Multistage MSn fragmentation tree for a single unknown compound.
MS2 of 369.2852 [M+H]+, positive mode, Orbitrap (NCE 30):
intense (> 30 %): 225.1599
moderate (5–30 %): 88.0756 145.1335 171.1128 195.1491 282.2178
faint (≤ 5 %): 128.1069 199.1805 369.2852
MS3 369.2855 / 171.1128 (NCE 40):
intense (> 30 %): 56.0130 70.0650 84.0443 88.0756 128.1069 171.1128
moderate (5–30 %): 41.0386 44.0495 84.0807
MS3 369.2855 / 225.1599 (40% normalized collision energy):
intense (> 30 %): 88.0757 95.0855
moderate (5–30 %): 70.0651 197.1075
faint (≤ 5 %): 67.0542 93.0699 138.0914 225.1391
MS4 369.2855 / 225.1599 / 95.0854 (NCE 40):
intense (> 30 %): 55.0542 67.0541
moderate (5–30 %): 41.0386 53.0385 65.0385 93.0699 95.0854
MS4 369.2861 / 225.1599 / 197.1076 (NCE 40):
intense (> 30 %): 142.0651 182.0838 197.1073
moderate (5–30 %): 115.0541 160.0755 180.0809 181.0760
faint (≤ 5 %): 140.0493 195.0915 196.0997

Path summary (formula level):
C19H37N4O3+, minus C11H22N2O gives C8H15N2O2+
C19H37N4O3+, minus C7H16N2O gives C12H21N2O2+, minus C5H10N2O2 gives C7H11+
Formula	C19H36N4O3
Smiles	CC(CNC(=O)NCC1(N2CCOCC2)CCCCC1)N1CCOCC1
